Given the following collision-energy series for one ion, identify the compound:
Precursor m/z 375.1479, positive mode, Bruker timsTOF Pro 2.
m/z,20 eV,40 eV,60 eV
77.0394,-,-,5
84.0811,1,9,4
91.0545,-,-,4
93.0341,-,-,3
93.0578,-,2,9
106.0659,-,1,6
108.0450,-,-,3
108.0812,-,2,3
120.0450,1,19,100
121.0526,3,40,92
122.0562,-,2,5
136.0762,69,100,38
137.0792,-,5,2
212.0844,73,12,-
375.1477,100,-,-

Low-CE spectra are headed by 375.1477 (C20H24ClN2O3+); high-CE spectra are headed by 120.0450 (C7H6NO+).
adduct: [M+H]+
fragments: 212.0844 C11H15ClNO+; 136.0762 C8H10NO+; 120.0450 C7H6NO+
formula: C20H23ClN2O3
smiles: N(CC(=O)N1CCC(Oc2ccccc2Cl)CC1)c1ccccc1OC
name: 1-[4-(2-chlorophenoxy)piperidin-1-yl]-2-[(2-methoxyphenyl)amino]ethan-1-one
